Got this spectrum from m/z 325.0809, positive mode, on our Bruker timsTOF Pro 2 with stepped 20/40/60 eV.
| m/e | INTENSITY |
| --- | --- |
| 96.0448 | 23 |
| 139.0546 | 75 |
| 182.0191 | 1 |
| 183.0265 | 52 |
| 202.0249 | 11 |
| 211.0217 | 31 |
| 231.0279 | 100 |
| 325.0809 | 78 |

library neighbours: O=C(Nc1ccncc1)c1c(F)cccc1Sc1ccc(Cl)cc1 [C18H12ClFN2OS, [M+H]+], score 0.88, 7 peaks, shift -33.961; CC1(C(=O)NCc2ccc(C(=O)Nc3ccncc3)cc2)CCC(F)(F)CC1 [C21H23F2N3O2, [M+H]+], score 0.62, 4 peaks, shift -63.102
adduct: [M+H]+
formula: C18H13FN2OS
precursor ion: C18H14FN2OS+
name: 2-fluoro-6-(phenylsulfanyl)-N-(pyridin-4-yl)benzamide
smiles: O=C(Nc1ccncc1)c1c(F)cccc1Sc1ccccc1
